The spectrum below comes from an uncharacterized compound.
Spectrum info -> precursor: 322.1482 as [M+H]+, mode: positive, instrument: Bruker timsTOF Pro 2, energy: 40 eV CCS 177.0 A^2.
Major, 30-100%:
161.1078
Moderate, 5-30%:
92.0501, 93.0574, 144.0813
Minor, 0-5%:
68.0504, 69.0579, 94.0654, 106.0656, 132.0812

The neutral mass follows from [M+H]+ as 322.1482 - 1.0073 = 321.1409 Da.
Taking C15H17F2N5O from the 30 candidates at 10 ppm (+2.5 ppm error, RDBE 9).
Fragments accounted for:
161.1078 C10H13N2+, loss of C5H5F2N3O
144.0813 C10H10N+, loss of C5H8F2N4O
94.0654 C6H8N+, loss of C9H10F2N4O
Substructures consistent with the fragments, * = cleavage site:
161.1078 *C1CCCN1Cc1ccccn1
94.0654 *Cc1ccccn1
Compound: O=C(Nc1cnn(C(F)F)c1)C1CCCN1Cc1ccccn1; Formula: C15H17F2N5O
